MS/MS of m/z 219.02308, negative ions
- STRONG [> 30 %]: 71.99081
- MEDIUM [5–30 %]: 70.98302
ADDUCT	[M-H]-
NEUTRAL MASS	220.0306
FORMULA	C10H8N2O2S
SMILES	Nc1c(-c2ccccc2)nsc1C(=O)O
INSTRUMENT	Orbitrap ID-X
COLLISION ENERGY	60% (normalized)
